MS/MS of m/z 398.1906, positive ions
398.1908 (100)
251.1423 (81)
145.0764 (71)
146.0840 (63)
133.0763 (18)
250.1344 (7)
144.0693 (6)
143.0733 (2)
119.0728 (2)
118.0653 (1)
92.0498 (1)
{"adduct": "[M+H]+", "formula": "C22H27N3O2S", "smiles": "c1c(C)ccn2c(CNc3cccc(CS(=O)(=O)C4CCCCC4)c3)cnc12", "name": "3-[(cyclohexanesulfonyl)methyl]-N-({7-methylimidazo[1,2-a]pyridin-3-yl}methyl)aniline", "instrument": "Bruker timsTOF Pro 2", "collision_energy": "stepped 20/40/60 eV", "ccs": "190.3"}
